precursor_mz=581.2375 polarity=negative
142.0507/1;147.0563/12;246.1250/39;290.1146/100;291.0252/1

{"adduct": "[2M-H]-", "formula": "C14H17N3O4", "fragments": "290.1146 C14H16N3O4-; 246.1250 C13H16N3O2-; 147.0563 C8H7N2O-", "groups": "carboxylic acid; amide; benzene ring; imidazole", "smiles": "CC(C)C(NC(=O)c1ccc2[nH]c(=O)n(C)c2c1)C(=O)O", "instrument": "Bruker timsTOF Pro 2", "collision_energy": "40 eV", "ccs": "243.1"}
